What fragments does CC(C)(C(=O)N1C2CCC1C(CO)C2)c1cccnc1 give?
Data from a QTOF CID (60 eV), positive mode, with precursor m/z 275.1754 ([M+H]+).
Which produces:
INTENSE (>30%): m/z 106.0657, 120.0812
MODERATE (5-30%): m/z 79.0424, 80.0500, 92.0502
FAINT (<5%): m/z 77.0394, 78.0345, 91.0551, 104.0503, 105.0576, 118.0655
